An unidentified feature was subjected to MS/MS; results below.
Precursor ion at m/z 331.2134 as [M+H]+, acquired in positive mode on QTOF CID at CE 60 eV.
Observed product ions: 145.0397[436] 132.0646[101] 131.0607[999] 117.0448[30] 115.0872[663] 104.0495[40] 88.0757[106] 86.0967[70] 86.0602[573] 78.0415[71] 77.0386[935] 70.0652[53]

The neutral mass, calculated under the [M+H]+ assumption, is 331.2134 - 1.0073 = 330.2061 Da.
Formula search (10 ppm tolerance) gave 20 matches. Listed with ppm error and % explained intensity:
C18H26N4O2 +1.7 ppm, 82%
C15H27FN4O3 -1.8 ppm, 45%
C14H22N10 +9.8 ppm, 52%
We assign C18H26N4O2, which fits the MS/MS peaks best (+1.7 ppm; RDBE = 8).
Which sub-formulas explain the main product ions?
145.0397 C8H5N2O+, loss of C10H22N2O
131.0607 C8H7N2+, loss of C10H20N2O2
115.0872 C5H11N2O+, loss of C13H16N2O
88.0757 C4H10NO+, loss of C14H17N3O
86.0967 C5H12N+, loss of C13H15N3O2
86.0602 C4H8NO+, loss of C14H19N3O
77.0386 C6H5+, loss of C12H22N4O2; phenyl
Everything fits N-tert-butyl-2-{ethyl[2-(3-phenyl-1,2,4-oxadiazol-5-yl)ethyl]amino}acetamide, C18H26N4O2, SMILES CC(C)(C)NC(=O)CN(CC)CCc1nc(-c2ccccc2)no1.
